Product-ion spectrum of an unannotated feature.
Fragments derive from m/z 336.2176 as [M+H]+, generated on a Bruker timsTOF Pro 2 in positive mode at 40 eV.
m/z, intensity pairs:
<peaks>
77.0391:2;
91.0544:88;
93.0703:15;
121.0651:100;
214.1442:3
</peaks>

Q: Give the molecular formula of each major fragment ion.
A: 214.1442 C11H20NO3+, 121.0651 C8H9O+, 93.0703 C7H9+, 91.0544 C7H7+
Q: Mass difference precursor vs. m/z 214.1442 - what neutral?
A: C8H10O
Q: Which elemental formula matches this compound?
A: C19H29NO4
Q: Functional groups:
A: alcohol, methoxy, tertiary amine, benzene ring, morpholine
Q: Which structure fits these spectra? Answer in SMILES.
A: COc1ccccc1COCC(O)CN1CCOC2CCCCC21
Q: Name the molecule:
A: 1-[(2-methoxyphenyl)methoxy]-3-(octahydro-2H-1,4-benzoxazin-4-yl)propan-2-ol
